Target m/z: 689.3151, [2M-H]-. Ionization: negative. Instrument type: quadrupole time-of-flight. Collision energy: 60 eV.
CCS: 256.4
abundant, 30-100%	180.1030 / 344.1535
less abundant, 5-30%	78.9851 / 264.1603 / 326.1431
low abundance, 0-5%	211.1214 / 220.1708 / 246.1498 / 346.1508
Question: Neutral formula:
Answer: C16H27NO5S
Question: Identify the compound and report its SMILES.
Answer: CS(=O)(=O)CC1CCCN1C(=O)CC1(CC(=O)O)CCCCC1
